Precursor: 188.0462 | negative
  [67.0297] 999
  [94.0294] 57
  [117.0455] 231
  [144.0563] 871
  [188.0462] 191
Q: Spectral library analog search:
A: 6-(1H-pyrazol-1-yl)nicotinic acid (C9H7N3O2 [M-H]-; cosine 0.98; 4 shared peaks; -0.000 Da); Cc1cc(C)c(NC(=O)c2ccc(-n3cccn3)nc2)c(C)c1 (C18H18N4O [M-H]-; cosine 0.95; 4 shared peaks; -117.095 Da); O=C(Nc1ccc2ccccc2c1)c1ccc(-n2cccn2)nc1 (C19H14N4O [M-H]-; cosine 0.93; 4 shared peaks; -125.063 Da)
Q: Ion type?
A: [M-H]-
Q: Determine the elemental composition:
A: C9H7N3O2
Q: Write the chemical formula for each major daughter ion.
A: 144.0563 C8H6N3-; 94.0294 C5H4NO-; 67.0297 C3H3N2-
Q: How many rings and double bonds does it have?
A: 8
Q: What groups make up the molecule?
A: carboxylic acid; pyridine; pyrazole
Q: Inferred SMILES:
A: O=C(O)c1ccnc(-n2cccn2)c1
Q: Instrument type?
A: Orbitrap ID-X
Q: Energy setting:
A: stepped or merged NCE 15/20/60
